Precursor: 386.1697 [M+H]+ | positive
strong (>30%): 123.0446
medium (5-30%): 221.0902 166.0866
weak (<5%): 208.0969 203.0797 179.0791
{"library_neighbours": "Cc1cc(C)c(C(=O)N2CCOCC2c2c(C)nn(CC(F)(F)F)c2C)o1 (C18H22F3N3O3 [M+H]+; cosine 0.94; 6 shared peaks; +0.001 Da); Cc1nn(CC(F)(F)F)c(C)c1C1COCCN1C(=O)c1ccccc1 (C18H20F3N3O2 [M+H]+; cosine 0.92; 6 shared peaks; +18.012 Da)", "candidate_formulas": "C18H22F3N3O3 (+2.8 ppm), C12H24FN5O8 (+4.0 ppm), C24H20FN3O (+8.8 ppm); 86 CHNOPSFCl formulas within 10 ppm", "formula": "C18H22F3N3O3", "rdbe": "8", "groups": "amide, morpholine, furan, pyrazole, trifluoromethyl", "smiles": "CCc1ccc(C(=O)N2CCOCC2c2c(C)nn(CC(F)(F)F)c2C)o1", "instrument": "Bruker timsTOF Pro 2", "collision_energy": "40 eV", "ccs": "188.3"}
